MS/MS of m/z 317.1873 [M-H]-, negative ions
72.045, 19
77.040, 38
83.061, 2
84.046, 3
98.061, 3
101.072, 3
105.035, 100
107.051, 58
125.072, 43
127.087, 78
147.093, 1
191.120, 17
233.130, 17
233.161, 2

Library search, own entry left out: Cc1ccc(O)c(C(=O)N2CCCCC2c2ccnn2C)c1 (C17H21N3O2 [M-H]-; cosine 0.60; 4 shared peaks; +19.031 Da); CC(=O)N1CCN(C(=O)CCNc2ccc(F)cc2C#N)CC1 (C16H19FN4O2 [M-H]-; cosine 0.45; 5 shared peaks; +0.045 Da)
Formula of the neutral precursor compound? C18H26N2O3
Which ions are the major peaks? 233.130 C13H17N2O2-, 191.120 C11H15N2O-, 127.087 C6H11N2O-, 125.072 C6H9N2O-, 107.051 C7H7O-, 105.035 C7H5O-, 77.040 C6H5-, 72.045 C3H6NO-
What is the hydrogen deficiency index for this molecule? 7
Which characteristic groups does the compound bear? amide, phenol, alcohol, tertiary amine, benzene ring, piperazine
Predicted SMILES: CC(O)(CC(=O)N1CCN(Cc2ccc(O)cc2)CC1)C1CC1
Compound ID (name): 3-cyclopropyl-3-hydroxy-1-{4-[(4-hydroxyphenyl)methyl]piperazin-1-yl}butan-1-one
MS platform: Bruker timsTOF Pro 2
Collision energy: 40 eV
CCS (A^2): 192.0
